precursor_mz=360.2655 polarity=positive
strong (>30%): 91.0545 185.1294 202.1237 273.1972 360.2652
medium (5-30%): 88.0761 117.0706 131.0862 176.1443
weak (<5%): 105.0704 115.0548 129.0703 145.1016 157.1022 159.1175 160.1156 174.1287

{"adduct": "[M+H]+", "neutral_mass": "359.2573", "formula": "C21H33N3O2", "precursor_ion": "C21H34N3O2+", "diagnostic_ions": "91.0545 = benzyl/tropylium", "smiles": "C(NC(=O)N1CCC(Cc2ccccc2)CC1)C(C)(C)N1CCOCC1", "name": "4-benzyl-N-[2-methyl-2-(morpholin-4-yl)propyl]piperidine-1-carboxamide", "instrument": "Bruker timsTOF Pro 2", "collision_energy": "20/40/60 eV combined", "ccs": "193.6"}
